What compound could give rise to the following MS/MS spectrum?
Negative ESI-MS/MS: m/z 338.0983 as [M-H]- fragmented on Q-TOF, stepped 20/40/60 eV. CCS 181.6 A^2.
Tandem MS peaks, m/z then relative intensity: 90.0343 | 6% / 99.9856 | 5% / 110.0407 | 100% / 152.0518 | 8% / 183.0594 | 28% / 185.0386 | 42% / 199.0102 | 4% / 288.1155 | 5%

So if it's [M-H]-, the molecule itself is 338.0983 + 1.0073 = 339.1056 Da.
73 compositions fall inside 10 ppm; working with C15H18FN3O3S (+0.8 ppm; RDBE 8).
Formulas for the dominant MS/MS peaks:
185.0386 C7H9N2O2S-, loss of C8H8FNO
183.0594 C8H11N2OS-, loss of C7H6FNO2
152.0518 C8H7FNO-, loss of C7H10N2O2S
110.0407 C6H5FN-, loss of C9H12N2O3S
99.9856 C3H2NOS-, loss of C12H15FN2O2
90.0343 C6H4N-, loss of C9H13FN2O3S
Identified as CC(C)Cc1noc(CS(=O)CC(=O)Nc2cccc(F)c2)n1 (molecular formula C15H18FN3O3S).
